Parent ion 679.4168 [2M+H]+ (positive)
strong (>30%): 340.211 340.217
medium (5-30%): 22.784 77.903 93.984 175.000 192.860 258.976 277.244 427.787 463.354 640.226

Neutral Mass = 339.2059
Formula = C19H25N5O
Precursor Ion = C38H51N10O2+
Instrument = Bruker timsTOF Pro 2
Collision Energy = 20 eV
Ccs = 242.3
